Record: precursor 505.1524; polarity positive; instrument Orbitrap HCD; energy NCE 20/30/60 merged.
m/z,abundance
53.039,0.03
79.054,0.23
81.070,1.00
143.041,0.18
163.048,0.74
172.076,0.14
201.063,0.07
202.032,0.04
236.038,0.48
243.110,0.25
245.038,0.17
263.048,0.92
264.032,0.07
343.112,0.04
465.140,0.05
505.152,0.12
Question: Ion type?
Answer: [M+H]+
Question: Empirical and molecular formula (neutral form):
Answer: C24H23F3N4O3S
Question: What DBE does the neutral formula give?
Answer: 14
Question: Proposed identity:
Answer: CCR6 inhibitor 1
Question: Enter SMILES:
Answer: c1(-c2ccnc(C(N)=O)c2)ccc(S(=O)(=O)C2CCC(Nc3ccc(C(F)(F)F)cn3)CC2)cc1
